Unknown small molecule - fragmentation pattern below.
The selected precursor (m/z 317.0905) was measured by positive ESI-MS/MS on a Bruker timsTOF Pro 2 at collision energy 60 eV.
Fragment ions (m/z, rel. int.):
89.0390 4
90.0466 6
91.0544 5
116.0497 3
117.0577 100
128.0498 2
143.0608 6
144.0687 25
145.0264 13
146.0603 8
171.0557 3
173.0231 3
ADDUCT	[M+H]+
FORMULA	C17H11F3N2O
SMILES	O=C(Nc1cccc2cnccc12)c1cccc(C(F)(F)F)c1
